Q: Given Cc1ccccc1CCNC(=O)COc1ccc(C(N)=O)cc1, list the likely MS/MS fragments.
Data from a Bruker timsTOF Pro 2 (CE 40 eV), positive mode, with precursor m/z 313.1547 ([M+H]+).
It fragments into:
Dominant (30-100%):
91.0548,119.0860
Intermediate (5-30%):
117.0704,121.0287,131.0861,138.0558
Minor (0-5%):
77.0389,103.0541,105.0696,107.0499,115.0546,120.0443
CCS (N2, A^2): 172.1
